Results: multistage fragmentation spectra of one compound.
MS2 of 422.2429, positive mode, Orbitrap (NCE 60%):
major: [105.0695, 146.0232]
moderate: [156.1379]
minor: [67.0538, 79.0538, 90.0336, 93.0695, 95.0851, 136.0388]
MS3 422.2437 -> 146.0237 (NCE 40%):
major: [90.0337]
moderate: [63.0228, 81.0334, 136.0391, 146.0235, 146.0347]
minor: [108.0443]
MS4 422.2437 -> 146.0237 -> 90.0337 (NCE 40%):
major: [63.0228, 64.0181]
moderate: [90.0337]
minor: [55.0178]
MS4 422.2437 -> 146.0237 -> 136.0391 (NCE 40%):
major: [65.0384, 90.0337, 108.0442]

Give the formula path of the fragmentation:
C25H32N3O3+ -(C17H28N2O)-> C8H4NO2+ -(C2O2)-> C6H4N+
ADDUCT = [M+H]+
FORMULA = C25H31N3O3
SMILES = O=C(NCCc1ccccc1)c1ccc(NC(=O)N2CCC(C3CCOCC3)C2)cc1
